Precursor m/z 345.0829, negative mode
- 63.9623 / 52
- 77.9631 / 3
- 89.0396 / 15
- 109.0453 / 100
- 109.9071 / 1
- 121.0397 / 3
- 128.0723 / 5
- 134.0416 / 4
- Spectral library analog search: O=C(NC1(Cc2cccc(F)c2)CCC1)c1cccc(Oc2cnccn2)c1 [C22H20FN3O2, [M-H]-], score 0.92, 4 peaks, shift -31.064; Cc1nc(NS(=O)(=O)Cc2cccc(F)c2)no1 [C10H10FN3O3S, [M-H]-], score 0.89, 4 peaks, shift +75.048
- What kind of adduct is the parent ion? [M-H]-
- Neutral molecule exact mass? 346.0900
- What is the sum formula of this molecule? C16H15FN4O2S
- Peak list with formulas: 109.0453 C7H6F-; 89.0396 C7H5-; 63.9623 O2S-
- What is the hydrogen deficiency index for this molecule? 11
- Structure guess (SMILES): c1cc(F)cc(CS(=O)(=O)NCc2ccc(-n3cccn3)nc2)c1
- MS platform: Bruker timsTOF Pro 2
- Energy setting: 60 eV
- CCS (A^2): 181.2
